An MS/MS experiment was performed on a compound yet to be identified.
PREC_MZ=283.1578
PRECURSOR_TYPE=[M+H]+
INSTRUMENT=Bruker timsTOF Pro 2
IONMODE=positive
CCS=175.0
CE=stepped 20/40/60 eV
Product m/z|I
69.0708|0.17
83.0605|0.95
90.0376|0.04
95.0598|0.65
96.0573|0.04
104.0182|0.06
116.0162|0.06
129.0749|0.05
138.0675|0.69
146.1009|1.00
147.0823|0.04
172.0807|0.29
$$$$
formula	C13H22N4OS
smiles	CC(C)C1CN(C(=O)NCc2cnn(C)c2)CCS1
